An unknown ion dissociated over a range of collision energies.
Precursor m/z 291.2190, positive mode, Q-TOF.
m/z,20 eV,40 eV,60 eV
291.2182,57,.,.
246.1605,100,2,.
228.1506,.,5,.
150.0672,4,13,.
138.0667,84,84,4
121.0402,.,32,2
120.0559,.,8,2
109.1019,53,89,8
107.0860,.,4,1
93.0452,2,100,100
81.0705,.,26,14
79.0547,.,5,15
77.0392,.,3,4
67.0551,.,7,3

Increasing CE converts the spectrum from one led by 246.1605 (C14H20N3O+) to one led by 93.0452 (C5H5N2+).
Q: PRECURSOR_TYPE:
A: [M+H]+
Q: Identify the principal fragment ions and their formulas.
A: 246.1605 C14H20N3O+, 150.0672 C7H8N3O+, 138.0667 C6H8N3O+, 121.0402 C6H5N2O+, 109.1019 C8H13+, 93.0452 C5H5N2+, 81.0705 C6H9+, 79.0547 C6H7+
Q: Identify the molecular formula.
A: C16H26N4O
Q: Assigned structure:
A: Cc1nccc(C(=O)NCC2(N(C)C)CCCCCC2)n1
